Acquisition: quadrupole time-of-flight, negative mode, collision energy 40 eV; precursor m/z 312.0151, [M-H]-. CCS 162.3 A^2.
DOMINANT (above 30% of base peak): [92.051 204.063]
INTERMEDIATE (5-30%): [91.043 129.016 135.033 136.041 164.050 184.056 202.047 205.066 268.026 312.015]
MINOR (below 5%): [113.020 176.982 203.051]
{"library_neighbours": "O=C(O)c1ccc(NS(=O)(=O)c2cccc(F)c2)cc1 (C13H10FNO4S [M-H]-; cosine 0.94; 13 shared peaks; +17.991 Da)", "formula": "C13H9F2NO4S", "fragments": "268.026 C12H8F2NO2S-, 136.041 C7H6NO2-, 135.033 C7H5NO2-, 91.043 C6H5N-", "rdbe": "9", "smiles": "O=C(O)c1ccc(NS(=O)(=O)c2cc(F)cc(F)c2)cc1", "name": "4-(3,5-difluorobenzenesulfonamido)benzoic acid"}
